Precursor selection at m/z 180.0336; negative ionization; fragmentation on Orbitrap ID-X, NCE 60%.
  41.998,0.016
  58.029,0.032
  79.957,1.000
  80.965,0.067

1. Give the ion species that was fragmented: [M-H]-
2. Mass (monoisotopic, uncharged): 181.0409
3. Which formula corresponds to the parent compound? C5H11NO4S
4. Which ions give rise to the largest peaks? 80.965 HO3S-, 58.029 C2H4NO-
5. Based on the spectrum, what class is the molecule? Organic sulfonic acids and derivatives / Organosulfonic acids and derivatives
6. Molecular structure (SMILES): CC(=O)NCCCS(=O)(=O)O
7. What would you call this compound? Acamprosate
